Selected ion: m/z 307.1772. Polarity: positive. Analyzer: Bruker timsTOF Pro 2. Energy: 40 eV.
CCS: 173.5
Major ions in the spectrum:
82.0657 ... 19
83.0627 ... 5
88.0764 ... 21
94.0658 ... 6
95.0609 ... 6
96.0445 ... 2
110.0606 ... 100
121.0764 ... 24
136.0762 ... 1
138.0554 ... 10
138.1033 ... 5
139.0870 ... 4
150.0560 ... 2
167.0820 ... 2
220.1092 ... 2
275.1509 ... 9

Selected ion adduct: [M+H]+. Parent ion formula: C15H23N4O3+. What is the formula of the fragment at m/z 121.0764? C7H9N2+. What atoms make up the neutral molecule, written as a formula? C15H22N4O3. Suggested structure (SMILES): COCCN1CC(C(=O)N2CC(n3cc(C)cn3)C2)CC1=O.
